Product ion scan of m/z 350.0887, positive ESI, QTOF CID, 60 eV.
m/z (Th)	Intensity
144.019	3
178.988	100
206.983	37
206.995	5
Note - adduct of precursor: [M+H]+
Composition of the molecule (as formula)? C14H15ClF3N3O2
Composition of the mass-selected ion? C14H16ClF3N3O2+
Assigned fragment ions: 206.983 C8H3ClF3O+; 178.988 C7H3ClF3+
Connectivity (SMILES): c1c(Cl)cc(C(F)(F)F)cc1C(=O)N1CCCN(C(N)=O)CC1
